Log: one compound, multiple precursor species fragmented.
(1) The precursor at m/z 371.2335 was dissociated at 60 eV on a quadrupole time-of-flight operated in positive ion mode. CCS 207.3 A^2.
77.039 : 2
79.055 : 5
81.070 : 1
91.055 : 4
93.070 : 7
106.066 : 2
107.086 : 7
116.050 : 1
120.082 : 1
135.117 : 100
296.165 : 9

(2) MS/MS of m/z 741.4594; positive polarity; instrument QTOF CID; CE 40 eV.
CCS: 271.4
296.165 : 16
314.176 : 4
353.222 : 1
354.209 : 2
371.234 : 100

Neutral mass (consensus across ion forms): 370.2262 from 371.2335 as [M+H]+; 370.2261 from 741.4594 as [2M+H]+
FORMULA: C22H30N2O3
FRAGMENTS: from the [M+H]+ precursor, 296.165 C19H22NO2+, 135.117 C10H15+, 107.086 C8H11+, 93.070 C7H9+, 79.055 C6H7+
SMILES: CC(O)CNC(=O)c1ccc(CNC(=O)C23CC4CC(CC(C4)C2)C3)cc1
